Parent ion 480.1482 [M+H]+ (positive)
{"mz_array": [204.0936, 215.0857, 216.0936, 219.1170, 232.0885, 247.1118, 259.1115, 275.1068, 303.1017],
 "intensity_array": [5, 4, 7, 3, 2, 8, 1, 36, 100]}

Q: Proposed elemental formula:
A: C26H25NO6S
Q: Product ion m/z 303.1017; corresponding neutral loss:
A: C6H11NO3S
Q: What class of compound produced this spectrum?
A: Organoheterocyclic compounds / Benzofurans
Q: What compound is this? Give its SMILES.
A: CSCCC(NC(=O)Cc1c(C)c2cc3c(-c4ccc(C)cc4)coc3cc2oc1=O)C(=O)O
Q: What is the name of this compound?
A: EiM07-29218
Q: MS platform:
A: Orbitrap ID-X
Q: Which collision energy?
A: NCE 60%
